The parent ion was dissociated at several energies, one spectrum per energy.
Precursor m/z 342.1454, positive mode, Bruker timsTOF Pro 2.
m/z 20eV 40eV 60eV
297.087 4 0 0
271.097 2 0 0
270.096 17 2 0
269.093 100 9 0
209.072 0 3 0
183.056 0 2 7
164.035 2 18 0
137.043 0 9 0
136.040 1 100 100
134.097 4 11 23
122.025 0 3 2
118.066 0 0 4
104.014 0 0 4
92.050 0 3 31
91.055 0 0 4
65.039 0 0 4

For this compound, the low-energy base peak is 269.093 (C15H13N2O3+) and the high-energy base peak is 136.040 (C7H6NO2+).
Q: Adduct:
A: [M+H]+
Q: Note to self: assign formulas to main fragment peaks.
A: 269.093 C15H13N2O3+; 164.035 C8H6NO3+; 136.040 C7H6NO2+; 134.097 C9H12N+; 92.050 C6H6N+
Q: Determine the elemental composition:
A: C18H19N3O4
Q: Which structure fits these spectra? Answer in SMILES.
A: COC(=O)c1cccc(C(=O)NC(C(=O)N(C)C)c2ccccc2)n1
